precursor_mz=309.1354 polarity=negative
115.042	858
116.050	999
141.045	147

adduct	[M-H]-
formula	C17H18N4O2
fragments	141.045 C9H5N2-, 116.050 C8H6N-, 115.042 C8H5N-
smiles	O=C(Nc1cnn(CC2CCCO2)c1)c1ccc2[nH]ccc2c1
name	N-{1-[(oxolan-2-yl)methyl]-1H-pyrazol-4-yl}-1H-indole-5-carboxamide
instrument	Bruker timsTOF Pro 2
collision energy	60 eV
ccs	208.7
